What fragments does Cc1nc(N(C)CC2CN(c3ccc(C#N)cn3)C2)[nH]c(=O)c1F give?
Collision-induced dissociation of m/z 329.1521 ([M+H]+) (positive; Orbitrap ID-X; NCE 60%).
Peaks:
(114.035 38)
(127.030 5) = C5H4FN2O+
(132.055 62) = C7H6N3+
(141.046 9) = C6H6FN2O+
(153.046 10) = C7H6FN2O+
(170.072 100) = C7H9FN3O+
(172.087 31) = C10H10N3+
(210.104 12) = C10H13FN3O+
